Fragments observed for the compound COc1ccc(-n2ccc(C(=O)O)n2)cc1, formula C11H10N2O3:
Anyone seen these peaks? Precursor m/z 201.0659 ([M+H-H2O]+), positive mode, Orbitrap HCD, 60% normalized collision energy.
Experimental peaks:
intense [> 30 %]: 103.0413; 129.0444 [C8H5N2+]; 130.0522 [C8H6N2+]; 142.0523 [C9H6N2+]; 158.0471 [C9H6N2O+]
moderate [5–30 %]: 95.0488 [C6H7O+]; 114.0335; 115.0413
